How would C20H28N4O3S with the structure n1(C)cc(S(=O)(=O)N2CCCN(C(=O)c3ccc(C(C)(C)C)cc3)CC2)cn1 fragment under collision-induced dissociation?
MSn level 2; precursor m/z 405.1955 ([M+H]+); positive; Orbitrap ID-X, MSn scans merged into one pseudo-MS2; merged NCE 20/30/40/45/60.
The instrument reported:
51.0229 12.3;
77.0385 12.8;
79.0541 10.7;
91.0541 20.6;
95.0490 8.5;
105.0697 44.0;
115.0541 14.3;
117.0698 28.9;
118.0776 20.5;
146.0725 11.2;
161.0960 100.0;
405.1944 8.0
